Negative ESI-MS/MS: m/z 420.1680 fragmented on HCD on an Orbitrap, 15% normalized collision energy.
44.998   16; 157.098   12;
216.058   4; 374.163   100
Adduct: [M+HCOO]-
Candidate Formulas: C13H22F5N5O2 (+1.1 ppm), C17H26FNO7 (+1.2 ppm), C18H22FN5O3 (-2.3 ppm); 38 CHNOPSFCl formulas within 5 ppm
Formula: C18H22FN5O3
Smiles: COCC(=O)N1CCN(C(=O)NCc2ccc(-n3ccnc3)c(F)c2)CC1
